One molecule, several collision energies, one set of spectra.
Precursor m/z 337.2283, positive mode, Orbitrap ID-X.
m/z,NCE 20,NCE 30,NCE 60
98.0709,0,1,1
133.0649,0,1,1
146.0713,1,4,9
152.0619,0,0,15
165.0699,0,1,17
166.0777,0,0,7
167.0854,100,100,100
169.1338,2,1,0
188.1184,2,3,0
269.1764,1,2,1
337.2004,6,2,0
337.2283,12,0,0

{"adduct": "[M+H]+", "fragments": "167.0854 C13H11+, 165.0699 C13H9+", "formula": "C22H28N2O", "smiles": "CC(C)(C)NC(=O)C1CCN(C(c2ccccc2)c2ccccc2)C1", "name": "N-tert-butyl-1-(diphenylmethyl)pyrrolidine-3-carboxamide"}
